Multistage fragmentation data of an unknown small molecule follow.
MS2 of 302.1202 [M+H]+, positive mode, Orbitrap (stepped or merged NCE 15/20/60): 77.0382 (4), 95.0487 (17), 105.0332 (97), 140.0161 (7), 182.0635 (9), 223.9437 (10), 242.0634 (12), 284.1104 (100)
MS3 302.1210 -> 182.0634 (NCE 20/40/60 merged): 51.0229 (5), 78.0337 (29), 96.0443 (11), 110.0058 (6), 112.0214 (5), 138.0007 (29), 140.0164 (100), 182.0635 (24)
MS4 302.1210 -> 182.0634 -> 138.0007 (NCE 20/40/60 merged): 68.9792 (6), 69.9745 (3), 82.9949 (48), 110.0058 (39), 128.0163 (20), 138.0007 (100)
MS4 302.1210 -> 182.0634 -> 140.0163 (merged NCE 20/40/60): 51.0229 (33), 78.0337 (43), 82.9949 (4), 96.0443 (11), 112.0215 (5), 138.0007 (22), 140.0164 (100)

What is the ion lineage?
C17H20NO2S+ -(C8H8O)-> C9H12NOS+ -(C3H8)-> C6H4NOS+
C17H20NO2S+ -(C8H8O)-> C9H12NOS+ -(C3H6)-> C6H6NOS+
Question: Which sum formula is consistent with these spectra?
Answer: C17H19NO2S
Question: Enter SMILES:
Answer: CC(C)n1cccc(C(O)CC(=O)c2ccccc2)c1=S
